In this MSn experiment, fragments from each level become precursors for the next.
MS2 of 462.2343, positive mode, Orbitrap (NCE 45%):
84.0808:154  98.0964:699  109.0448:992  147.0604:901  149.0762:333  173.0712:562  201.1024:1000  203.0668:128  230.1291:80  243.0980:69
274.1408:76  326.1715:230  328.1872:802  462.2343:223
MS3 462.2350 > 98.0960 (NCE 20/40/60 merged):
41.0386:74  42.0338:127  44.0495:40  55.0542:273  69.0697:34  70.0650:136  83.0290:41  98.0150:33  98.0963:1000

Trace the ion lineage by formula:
C28H30F2N3O+ -(C22H18F2N2O)-> C6H12N+
1. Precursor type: [M+H]+
2. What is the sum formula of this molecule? C28H29F2N3O
3. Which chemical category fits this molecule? Benzenoids > Benzene and substituted derivatives > Diphenylmethanes
4. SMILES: C1CC(n2c(=O)[nH]c3ccccc32)CCN1CCCC(c1ccc(F)cc1)c1ccc(F)cc1
5. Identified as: pimozide
